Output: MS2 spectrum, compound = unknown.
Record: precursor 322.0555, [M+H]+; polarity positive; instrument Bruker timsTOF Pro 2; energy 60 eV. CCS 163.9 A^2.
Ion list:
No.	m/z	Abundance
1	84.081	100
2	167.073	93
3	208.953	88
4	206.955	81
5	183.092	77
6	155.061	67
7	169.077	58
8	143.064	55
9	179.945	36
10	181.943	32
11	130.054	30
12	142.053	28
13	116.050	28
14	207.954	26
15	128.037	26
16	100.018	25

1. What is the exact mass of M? 321.0477
2. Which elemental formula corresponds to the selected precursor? C14H17BrN3O+
3. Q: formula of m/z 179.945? C7H3BrN+
4. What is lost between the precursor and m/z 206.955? C6H13NO
5. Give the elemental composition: C14H16BrN3O
6. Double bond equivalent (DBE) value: 8
7. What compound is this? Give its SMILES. C(C)(=O)NC1CCCN(c2ccc(Br)cc2C#N)C1
